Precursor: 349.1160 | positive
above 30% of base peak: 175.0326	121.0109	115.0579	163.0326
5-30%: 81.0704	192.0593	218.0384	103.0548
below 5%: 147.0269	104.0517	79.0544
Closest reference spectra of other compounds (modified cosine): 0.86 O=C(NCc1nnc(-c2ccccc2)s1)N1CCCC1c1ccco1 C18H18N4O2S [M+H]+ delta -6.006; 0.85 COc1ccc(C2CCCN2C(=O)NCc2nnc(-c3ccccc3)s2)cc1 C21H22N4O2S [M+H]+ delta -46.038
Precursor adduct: [M+H]+
From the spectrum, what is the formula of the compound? C16H20N4OS2
For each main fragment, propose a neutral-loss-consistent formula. 218.0384 C10H8N3OS+, 192.0593 C9H10N3S+, 175.0326 C9H7N2S+, 163.0326 C8H7N2S+, 115.0579 C6H11S+, 81.0704 C6H9+
Groups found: urea, thioether, benzene ring
What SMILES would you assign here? CC1(CNC(=O)NCc2nnc(-c3ccccc3)s2)CCCS1
Instrument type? Bruker timsTOF Pro 2
Collision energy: 40 eV
CCS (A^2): 186.7
